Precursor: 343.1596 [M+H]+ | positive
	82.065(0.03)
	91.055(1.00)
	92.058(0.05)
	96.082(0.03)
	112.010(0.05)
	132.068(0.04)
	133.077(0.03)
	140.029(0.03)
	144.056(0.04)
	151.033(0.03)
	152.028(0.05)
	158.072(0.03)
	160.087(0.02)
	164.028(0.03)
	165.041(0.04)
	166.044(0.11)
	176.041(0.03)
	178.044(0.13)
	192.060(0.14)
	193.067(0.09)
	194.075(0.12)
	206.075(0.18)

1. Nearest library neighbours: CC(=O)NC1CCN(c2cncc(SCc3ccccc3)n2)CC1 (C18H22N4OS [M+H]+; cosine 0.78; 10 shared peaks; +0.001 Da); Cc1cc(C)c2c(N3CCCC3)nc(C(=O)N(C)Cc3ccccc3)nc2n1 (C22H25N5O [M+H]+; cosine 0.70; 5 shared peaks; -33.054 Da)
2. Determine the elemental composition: C18H22N4OS
3. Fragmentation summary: 206.075 C10H12N3S+; 192.060 C9H10N3S+; 91.055 C7H7+
4. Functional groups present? amide, thioether, benzene ring, piperidine
5. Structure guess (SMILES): NC(=O)CC1CCCN(c2cncc(SCc3ccccc3)n2)C1
6. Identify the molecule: 2-{1-[6-(benzylsulfanyl)pyrazin-2-yl]piperidin-3-yl}acetamide
7. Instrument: Bruker timsTOF Pro 2
8. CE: 60 eV
9. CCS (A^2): 182.8
